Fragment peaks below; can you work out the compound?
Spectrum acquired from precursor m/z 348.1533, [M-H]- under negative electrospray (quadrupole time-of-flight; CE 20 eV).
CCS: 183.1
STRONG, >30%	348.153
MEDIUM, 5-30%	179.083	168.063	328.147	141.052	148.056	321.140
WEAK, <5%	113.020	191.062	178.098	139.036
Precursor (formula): C18H20F2N3O2-. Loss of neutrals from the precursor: FH (hydrogen fluoride) to 328.147. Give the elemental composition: C18H21F2N3O2. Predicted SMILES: Cc1noc(C)c1CC(C)NC(=O)N1CCc2c(F)ccc(F)c2C1.
